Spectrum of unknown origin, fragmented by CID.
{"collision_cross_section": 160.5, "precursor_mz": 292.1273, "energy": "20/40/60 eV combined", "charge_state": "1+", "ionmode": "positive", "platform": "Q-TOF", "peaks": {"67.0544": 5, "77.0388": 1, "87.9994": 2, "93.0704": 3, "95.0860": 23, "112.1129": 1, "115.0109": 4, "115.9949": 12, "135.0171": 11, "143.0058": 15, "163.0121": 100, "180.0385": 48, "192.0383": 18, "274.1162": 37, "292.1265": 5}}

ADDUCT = [M+H]+
FORMULA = C12H16F3N3O2
SMILES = FC(F)(F)c1[nH]cnc1C(=O)NCC1CCCCC1O
NAME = N-{[(1S,2R)-2-hydroxycyclohexyl]methyl}-5-(trifluoromethyl)-1H-imidazole-4-carboxamide
